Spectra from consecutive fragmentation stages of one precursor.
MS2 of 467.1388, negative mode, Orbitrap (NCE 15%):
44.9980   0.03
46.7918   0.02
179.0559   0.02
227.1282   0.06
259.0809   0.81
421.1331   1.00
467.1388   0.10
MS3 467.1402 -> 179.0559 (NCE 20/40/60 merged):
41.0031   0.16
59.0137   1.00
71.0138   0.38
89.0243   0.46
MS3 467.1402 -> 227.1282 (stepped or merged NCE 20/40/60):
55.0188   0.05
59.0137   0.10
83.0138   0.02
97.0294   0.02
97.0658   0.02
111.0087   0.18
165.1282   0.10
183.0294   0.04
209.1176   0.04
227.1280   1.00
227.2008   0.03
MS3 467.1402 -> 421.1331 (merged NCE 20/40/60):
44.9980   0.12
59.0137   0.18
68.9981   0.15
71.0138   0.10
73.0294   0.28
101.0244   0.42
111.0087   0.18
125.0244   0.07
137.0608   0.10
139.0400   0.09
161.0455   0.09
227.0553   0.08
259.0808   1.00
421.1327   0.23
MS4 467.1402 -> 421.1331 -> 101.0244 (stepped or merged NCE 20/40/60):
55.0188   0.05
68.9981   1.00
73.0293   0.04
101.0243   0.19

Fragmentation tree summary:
C18H27O14- -(C12H16O8)-> C6H11O6-
C18H27O14- -(CH2O2)-> C17H25O12- -(C13H20O9)-> C4H5O3-
{"adduct": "[M+HCOO]-", "formula": "C17H26O12", "class": "Terpene glycosides", "np_class": "Terpenoids; Monoterpenoids; Iridoids monoterpenoids", "name": "Lamalbid", "smiles": "COC(=O)C1=COC(OC2OC(CO)C(O)C(O)C2O)C2C1C(O)C(O)C2(C)O"}
